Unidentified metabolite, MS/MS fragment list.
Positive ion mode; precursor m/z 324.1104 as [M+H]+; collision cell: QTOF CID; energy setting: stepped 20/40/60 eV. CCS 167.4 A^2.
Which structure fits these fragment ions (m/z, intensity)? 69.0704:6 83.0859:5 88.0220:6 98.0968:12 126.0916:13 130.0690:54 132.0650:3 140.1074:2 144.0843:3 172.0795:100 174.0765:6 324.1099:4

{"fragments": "172.0795 C8H14NOS+, 144.0843 C7H14NS+, 130.0690 C6H12NS+, 126.0916 C7H12NO+, 98.0968 C6H12N+, 88.0220 C3H6NS+, 83.0859 C6H11+, 69.0704 C5H9+", "formula": "C11H16F3N5OS", "smiles": "CC1CCN(C(=O)CSc2nnnn2CC(F)(F)F)CC1"}
